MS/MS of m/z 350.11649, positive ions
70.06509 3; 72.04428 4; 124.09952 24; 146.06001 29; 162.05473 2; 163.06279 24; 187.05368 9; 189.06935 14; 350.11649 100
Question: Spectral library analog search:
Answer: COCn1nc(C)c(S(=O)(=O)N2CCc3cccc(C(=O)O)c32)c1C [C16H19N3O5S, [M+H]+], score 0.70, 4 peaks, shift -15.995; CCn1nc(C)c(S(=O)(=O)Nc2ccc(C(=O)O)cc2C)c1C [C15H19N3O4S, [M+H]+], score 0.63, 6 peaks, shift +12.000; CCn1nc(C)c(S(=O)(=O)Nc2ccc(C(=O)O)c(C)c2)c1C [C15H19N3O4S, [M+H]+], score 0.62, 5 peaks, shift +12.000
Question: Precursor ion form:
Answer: [M+H]+
Question: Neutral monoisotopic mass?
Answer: 349.1096
Question: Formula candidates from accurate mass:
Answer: C11H17ClF5N5 (-0.1 ppm), C16H19N3O4S (-1.2 ppm), C8H21ClFN7O3S (-2.0 ppm), C16H16F5NO2 (-2.6 ppm); 42 CHNOPSFCl formulas within 5 ppm
Question: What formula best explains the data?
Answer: C16H19N3O4S
Question: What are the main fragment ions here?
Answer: 163.06279 C9H9NO2+, 146.06001 C9H8NO+, 124.09952 C7H12N2+
Question: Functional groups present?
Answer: carboxylic acid; aniline nitrogen; sulfonamide; benzene ring; pyrazole
Question: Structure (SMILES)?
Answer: CCn1nc(C)c(S(=O)(=O)N2CCc3cc(C(=O)O)ccc32)c1C
Question: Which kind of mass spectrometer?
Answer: Orbitrap ID-X
Question: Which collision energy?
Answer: 20% (normalized)
